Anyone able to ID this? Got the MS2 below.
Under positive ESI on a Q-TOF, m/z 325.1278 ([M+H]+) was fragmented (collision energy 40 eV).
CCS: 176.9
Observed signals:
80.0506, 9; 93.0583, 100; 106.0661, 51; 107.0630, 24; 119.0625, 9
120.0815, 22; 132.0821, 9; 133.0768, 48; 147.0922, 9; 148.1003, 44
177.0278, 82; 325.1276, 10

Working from [M+H]+: M = 325.1278 - 1.0073 = 324.1205 Da.
53 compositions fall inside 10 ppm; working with C15H15F3N4O (+2.2 ppm; RDBE 9).
Observed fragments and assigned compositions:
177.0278 C6H4F3N2O+, loss of C9H12N2
147.0922 C9H11N2+, loss of C6H5F3N2O
These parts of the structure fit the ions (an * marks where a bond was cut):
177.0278 *C(=O)c1cc(C(F)(F)F)n(C)n1
147.0922 *N(Cc1ccncc1)C1CC1
Matched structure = N-cyclopropyl-1-methyl-N-[(pyridin-4-yl)methyl]-5-(trifluoromethyl)-1H-pyrazole-3-carboxamide, C15H15F3N4O, Cn1nc(C(=O)N(Cc2ccncc2)C2CC2)cc1C(F)(F)F
Alternative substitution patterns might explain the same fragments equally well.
